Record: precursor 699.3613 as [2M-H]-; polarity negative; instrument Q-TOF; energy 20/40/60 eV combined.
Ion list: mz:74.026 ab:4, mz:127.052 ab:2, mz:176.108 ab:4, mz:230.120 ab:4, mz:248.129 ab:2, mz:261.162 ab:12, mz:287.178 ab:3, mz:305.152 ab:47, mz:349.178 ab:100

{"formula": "C18H26N2O5", "fragments": "349.178 C18H25N2O5-, 305.152 C16H21N2O4-, 261.162 C15H21N2O2-, 230.120 C14H16NO2-, 176.108 C11H14NO-", "smiles": "CC(NC(=O)c1ccc(C(C)(C)C)cc1)C(=O)NC(C(=O)O)C(C)O"}
